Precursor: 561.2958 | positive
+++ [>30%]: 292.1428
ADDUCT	[2M+Na]+
FORMULA	C16H19N3O
FRAGMENTS	292.1428 C16H19N3NaO+
INSTRUMENT	Bruker timsTOF Pro 2
COLLISION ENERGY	60 eV
CCS	258.0
